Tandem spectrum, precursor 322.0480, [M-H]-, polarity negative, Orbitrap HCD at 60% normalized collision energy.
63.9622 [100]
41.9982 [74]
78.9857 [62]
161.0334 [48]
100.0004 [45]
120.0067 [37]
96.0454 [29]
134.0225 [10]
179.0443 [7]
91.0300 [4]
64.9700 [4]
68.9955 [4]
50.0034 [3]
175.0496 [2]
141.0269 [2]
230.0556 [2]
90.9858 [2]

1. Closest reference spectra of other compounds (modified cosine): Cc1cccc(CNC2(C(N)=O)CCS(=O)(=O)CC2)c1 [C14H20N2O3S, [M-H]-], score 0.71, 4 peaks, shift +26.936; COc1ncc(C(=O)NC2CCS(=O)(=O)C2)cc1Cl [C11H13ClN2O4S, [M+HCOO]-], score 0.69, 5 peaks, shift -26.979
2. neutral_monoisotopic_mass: 323.0551
3. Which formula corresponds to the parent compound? C11H12F3N3O3S
4. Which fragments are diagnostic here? 41.9982 = cyanate
5. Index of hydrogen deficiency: 6
6. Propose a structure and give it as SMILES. FC(F)(F)c1cc(C(=O)NC2CCS(=O)(=O)C2)nc(C)n1
